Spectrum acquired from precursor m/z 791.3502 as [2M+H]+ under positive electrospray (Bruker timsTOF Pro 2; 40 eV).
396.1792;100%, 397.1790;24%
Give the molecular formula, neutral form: C19H21N7O3. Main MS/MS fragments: 396.1792 C19H22N7O3+.
